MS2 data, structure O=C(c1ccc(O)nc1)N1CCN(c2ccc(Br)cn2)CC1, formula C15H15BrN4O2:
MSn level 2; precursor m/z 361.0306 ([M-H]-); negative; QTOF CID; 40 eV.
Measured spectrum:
- large (above 30% of base peak): 93.023, 94.029 [C5H4NO-], 361.030 [C15H14BrN4O2-]
- medium (5-30%): 78.918 [Br-], 121.017, 240.014 [C9H11BrN3-]
- small (below 5%): 108.046 [C6H6NO-], 122.025 [C6H4NO2-], 136.043, 163.050 [C8H7N2O2-], 170.957 [C5H4BrN2-], 248.965 [C10H6BrN2O-]
Collision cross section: 185.3
